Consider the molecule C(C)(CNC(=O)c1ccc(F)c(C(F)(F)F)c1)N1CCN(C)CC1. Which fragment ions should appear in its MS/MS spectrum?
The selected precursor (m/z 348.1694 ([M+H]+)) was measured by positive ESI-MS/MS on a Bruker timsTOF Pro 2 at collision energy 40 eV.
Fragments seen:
191.013:999[C8H3F4O+] 248.070:178[C11H10F4NO+] 101.108:60[C5H13N2+] 163.016:24[C7H3F4+]
CCS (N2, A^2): 179.0
